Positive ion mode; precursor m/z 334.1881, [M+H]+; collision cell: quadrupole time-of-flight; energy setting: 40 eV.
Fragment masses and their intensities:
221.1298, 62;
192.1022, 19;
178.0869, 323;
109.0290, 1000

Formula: C16H23N5O3
Name: N-(1-{[3-(dimethylamino)-1,2,4-oxadiazol-5-yl]methyl}piperidin-4-yl)-2-methylfuran-3-carboxamide
Smiles: Cc1occc1C(=O)NC1CCN(Cc2nc(N(C)C)no2)CC1
